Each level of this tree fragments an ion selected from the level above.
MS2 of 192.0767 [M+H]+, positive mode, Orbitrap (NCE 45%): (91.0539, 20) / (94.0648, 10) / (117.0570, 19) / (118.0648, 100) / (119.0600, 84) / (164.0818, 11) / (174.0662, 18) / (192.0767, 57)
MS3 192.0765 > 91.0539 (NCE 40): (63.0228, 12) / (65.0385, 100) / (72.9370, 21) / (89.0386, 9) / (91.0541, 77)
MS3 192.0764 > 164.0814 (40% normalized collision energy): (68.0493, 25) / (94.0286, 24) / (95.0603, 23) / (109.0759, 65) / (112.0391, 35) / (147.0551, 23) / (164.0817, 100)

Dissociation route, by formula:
C9H10N3O2+ -(CO)-> C8H10N3O+
formula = C9H9N3O2
smiles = Cn1ccc(-c2cc(C(=O)O)[nH]n2)c1
